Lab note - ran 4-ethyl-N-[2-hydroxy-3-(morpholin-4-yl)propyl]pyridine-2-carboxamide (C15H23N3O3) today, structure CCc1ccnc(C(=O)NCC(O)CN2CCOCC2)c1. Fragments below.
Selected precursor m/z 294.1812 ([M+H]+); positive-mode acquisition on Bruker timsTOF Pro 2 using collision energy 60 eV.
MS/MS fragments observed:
133.077: 4
126.092: 8
124.077: 6
118.054: 2
106.066: 100
100.076: 20
98.097: 5
79.055: 21
77.040: 18
70.066: 4
Ion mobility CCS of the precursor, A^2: 170.8
